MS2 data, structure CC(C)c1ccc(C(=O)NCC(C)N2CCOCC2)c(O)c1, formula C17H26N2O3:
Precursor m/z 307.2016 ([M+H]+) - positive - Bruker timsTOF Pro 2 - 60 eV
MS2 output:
strong (>30%): 120.0578 [C8H8O+] 148.0528 [C9H8O2+] 163.0762 [C10H11O2+]
medium (5-30%): 91.0549 [C7H7+] 107.0498 119.0498 [C8H7O+]
Collision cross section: 178.2
